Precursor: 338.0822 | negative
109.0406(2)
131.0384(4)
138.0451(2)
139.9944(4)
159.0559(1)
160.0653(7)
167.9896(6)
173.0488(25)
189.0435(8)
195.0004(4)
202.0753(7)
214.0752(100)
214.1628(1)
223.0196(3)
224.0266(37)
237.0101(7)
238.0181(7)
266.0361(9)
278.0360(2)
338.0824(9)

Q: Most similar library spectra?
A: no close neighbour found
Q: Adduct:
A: [M-H]-
Q: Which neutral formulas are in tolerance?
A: C14H17N3O5S (+1.7 ppm), C11H16ClF2N5O3 (-4.4 ppm), C15H18FN3OS2 (+5.7 ppm), C8H17ClF3N5O4 (-7.8 ppm); 85 CHNOPSFCl formulas within 10 ppm
Q: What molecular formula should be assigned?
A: C14H17N3O5S
Q: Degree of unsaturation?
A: 8
Q: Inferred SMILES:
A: O(C)N(C)S(=O)(=O)c1cccc(C(=O)Nc2c(C)noc2C)c1
Q: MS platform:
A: Bruker timsTOF Pro 2
Q: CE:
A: 20 eV
Q: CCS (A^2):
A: 179.7
